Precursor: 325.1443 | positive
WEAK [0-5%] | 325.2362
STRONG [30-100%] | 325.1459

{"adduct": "[M+H]+", "candidate_formulas": "C13H20N6O2S (+0.6 ppm), C11H22FN4O4P (+2.3 ppm), C8H15F3N10O (-3.8 ppm); 24 CHNOPSFCl formulas within 5 ppm", "formula": "C13H20N6O2S", "instrument": "Orbitrap ID-X", "collision_energy": "20% (normalized)"}
